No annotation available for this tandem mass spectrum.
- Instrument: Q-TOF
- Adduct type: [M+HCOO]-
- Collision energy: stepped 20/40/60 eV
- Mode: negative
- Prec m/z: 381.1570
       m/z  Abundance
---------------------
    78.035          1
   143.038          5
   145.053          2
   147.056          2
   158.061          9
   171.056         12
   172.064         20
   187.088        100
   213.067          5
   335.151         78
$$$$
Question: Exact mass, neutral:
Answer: 336.1586
Question: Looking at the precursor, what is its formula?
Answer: C20H21N4O4-
Question: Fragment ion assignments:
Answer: 335.151 C19H19N4O2-; 187.088 C11H11N2O-; 171.056 C10H7N2O-
Question: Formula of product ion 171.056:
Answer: C10H7N2O-
Question: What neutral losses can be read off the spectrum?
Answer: CH2O2 (formic acid from the adduct) to 335.151
Question: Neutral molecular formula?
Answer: C19H20N4O2
Question: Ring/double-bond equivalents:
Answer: 12
Question: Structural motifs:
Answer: methoxy, urea, benzene ring, pyridine
Question: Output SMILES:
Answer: COc1cc(CNC(=O)NC(C)c2ccncc2)c2ccccc2n1
